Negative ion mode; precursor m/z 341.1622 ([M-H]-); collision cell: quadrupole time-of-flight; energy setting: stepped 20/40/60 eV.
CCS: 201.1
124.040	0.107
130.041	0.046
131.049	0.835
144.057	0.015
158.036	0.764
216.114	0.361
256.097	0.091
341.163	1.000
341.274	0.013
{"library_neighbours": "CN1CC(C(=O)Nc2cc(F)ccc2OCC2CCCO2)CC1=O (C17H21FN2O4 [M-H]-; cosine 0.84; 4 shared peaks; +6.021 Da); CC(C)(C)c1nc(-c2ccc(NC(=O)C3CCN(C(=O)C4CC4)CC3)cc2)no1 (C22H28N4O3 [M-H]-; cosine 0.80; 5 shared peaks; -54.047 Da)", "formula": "C18H22N4O3", "groups": "amide, benzene ring", "smiles": "CC(C)(C)c1nc(-c2ccc(NC(=O)CNC(=O)C3CC3)cc2)no1"}
